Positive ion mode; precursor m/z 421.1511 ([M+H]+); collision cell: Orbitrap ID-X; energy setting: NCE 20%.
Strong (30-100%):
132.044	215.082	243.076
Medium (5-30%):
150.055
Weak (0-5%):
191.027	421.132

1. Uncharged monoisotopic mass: 420.1434
2. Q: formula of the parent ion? C22H21N4O5+
3. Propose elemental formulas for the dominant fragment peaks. 215.082 C12H11N2O2+
4. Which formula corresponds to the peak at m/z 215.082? C12H11N2O2+
5. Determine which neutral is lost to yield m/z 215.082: C10H10N2O3
6. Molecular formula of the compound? C22H20N4O5
7. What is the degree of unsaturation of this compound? 15
8. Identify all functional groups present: methoxy, benzene ring, pyrimidine
9. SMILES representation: COc1ccc(OC)c(-c2noc(Cn3c(=O)n(C4CC4)c(=O)c4ccccc43)n2)c1
